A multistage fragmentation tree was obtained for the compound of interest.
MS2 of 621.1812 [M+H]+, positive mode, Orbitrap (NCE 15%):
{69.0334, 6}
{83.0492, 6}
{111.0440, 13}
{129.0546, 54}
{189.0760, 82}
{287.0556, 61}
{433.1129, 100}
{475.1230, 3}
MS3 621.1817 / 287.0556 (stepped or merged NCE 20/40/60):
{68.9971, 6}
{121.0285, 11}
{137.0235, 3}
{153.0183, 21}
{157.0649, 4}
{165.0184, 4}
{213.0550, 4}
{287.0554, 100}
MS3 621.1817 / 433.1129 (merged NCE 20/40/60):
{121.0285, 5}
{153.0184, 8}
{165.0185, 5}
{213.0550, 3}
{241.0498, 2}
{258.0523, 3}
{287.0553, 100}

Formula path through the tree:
C29H33O15+, minus C14H22O9 gives C15H11O6+
C29H33O15+, minus C8H12O5 gives C21H21O10+
Q: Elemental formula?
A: C29H32O15
Q: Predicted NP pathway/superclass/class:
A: Shikimates and Phenylpropanoids > Flavonoids > Flavonols
Q: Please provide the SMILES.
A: CC(=O)OC1C(C)OC(Oc2c(-c3ccc(O)cc3)oc3cc(OC4OC(C)C(O)C(O)C4O)cc(O)c3c2=O)C(O)C1O
Q: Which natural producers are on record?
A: Epimedium sutchuenense, Dryopteris crassirhizoma
